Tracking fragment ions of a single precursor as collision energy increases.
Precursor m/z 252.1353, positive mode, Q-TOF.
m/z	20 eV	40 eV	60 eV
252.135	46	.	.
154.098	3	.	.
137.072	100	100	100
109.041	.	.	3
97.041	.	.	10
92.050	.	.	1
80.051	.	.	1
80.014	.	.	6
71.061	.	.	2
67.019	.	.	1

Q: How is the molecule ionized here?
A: [M+H]+
Q: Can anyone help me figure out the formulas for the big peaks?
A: 137.072 C7H9N2O+; 97.041 C4H5N2O+
Q: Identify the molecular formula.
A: C12H17N3O3
Q: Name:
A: (3S)-N-({5H,6H,7H-pyrazolo[3,2-b][1,3]oxazin-2-yl}methyl)oxolane-3-carboxamide
Q: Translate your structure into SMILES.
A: O=C(NCc1cc2n(n1)CCCO2)C1CCOC1
